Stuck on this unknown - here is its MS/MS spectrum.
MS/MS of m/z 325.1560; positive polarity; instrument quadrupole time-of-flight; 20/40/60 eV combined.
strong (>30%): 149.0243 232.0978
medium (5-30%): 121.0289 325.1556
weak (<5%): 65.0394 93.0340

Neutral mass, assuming [M+H]+: 325.1560 - 1.0073 = 324.1487 Da.
Considering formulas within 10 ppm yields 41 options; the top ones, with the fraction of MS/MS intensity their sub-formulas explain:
C16H21FN2O4 +0.6 ppm, 100%
C12H20N8OS +2.0 ppm, 100%
C19H20N2O3 +4.1 ppm, 100%
Result: C19H20N2O3 (+4.1 ppm, RDBE 11). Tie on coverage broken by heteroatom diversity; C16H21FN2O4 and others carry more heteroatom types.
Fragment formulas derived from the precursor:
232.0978 C13H14NO3+, loss of C6H7N
149.0243 C8H5O3+, loss of C11H16N2
121.0289 C7H5O2+, loss of C12H16N2O
Final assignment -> 3-[3-(phenylamino)piperidine-1-carbonyl]benzoic acid, C19H20N2O3, C1CCC(Nc2ccccc2)CN1C(=O)c1cccc(C(=O)O)c1
Similar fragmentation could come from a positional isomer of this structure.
